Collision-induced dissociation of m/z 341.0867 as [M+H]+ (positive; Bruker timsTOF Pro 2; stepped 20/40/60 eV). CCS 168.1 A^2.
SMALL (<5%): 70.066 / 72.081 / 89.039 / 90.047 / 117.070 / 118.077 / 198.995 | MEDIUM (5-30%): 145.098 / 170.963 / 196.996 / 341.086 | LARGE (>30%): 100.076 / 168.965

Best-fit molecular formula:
C15H21BrN2O2
Inferred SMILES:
CN1CCOCC1C(=O)NC(C)(C)c1ccccc1Br
